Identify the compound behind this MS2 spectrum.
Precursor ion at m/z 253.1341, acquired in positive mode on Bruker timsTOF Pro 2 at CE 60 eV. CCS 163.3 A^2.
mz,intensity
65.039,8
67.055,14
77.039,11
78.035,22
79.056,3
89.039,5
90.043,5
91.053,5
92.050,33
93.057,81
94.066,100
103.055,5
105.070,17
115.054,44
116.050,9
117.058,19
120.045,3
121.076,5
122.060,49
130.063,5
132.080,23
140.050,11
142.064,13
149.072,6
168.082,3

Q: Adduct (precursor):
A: [M+H]+
Q: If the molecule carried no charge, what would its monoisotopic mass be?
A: 252.1263
Q: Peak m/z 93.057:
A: C6H7N+
Q: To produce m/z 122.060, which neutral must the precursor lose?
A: C9H9N
Q: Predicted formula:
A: C16H16N2O
Q: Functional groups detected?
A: amide; benzene ring; pyridine
Q: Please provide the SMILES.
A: Cc1ccc(C(=O)N2CCc3ccccc3C2)cn1
